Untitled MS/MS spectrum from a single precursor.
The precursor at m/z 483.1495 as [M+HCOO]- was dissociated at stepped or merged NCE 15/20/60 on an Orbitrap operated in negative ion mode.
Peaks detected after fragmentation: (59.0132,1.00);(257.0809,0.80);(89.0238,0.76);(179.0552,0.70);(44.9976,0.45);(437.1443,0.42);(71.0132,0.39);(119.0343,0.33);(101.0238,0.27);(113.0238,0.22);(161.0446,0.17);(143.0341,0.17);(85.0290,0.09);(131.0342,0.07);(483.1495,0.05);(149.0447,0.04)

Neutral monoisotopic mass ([M+HCOO]-): 483.1495 - 44.9982 = 438.1513 Da
Tolerance 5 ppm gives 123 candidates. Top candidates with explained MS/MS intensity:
C18H18N10O4 +0.1 ppm, 93%
C22H27FO6S +0.1 ppm, 93%
C20H21F3N4O4 -0.4 ppm, 93%
C16H27ClN4O8 -1.0 ppm, 93%
C21H26O10 -3.0 ppm, 93%
Tied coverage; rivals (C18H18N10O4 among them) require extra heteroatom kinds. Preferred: C21H26O10, -3.0 ppm, RDBE 9.
So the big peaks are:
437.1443 C21H25O10-, loss of formic acid from the adduct (CH2O2)
257.0809 C15H13O4-, loss of C7H14O8
179.0552 C6H11O6-, loss of C16H16O6
119.0343 C4H7O4-, loss of C18H20O8
101.0238 C4H5O3-, loss of C18H22O9
89.0238 C3H5O3-, loss of C19H22O9
71.0132 C3H3O2-, loss of C19H24O10
59.0132 C2H3O2-, loss of C20H24O10; acetate or sugar cross-ring ion
44.9976 CHO2-, loss of C21H26O10
Classify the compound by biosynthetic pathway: Polyketides; Chromanes
Conclusion: sec-o-Glucosylhamaudol, C21H26O10, Cc1cc(=O)c2c(O)c3c(cc2o1)OC(C)(C)C(OC1OC(CO)C(O)C(O)C1O)C3.
